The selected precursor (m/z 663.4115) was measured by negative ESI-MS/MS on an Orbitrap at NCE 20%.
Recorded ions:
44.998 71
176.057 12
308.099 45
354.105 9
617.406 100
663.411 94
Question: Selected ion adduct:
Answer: [M+HCOO]-
Question: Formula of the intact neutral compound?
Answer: C36H58O8
Question: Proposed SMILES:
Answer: CC1OC(OC2CCC3(C)C(CCC4(C)C3C=CC3=C5CC(C)(C)CCC5(CO)C(O)CC34C)C2(C)CO)C(O)C(O)C1O
Question: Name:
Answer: Prosapogenin D
Question: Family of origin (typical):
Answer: Apiaceae
